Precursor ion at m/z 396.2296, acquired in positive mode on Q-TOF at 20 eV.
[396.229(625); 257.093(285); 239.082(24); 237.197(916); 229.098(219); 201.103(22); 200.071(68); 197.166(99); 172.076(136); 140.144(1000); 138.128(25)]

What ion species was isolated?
[M+H]+
Monoisotopic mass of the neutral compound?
395.2209
Composition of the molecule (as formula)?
C23H29N3O3
IHD?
11
Canonical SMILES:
c1ccc2c(c1)C(C(=O)NCC(=O)N1CCC(C)C3(CCC3)C1)N(C1CC1)C2=O
